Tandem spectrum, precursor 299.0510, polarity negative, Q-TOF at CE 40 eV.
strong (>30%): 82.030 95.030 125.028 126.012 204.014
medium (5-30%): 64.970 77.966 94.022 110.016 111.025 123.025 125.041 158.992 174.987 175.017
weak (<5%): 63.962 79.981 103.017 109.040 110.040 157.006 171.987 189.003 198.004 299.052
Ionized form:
[M-H]-
What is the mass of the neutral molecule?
300.0580
What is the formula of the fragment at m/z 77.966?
NO2S-
Precursor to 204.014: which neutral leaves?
C5H5NO
Neutral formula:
C12H13FN2O4S
Total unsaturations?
7
Resolved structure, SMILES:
COc1ccc(F)cc1S(=O)(=O)NCc1ocnc1C
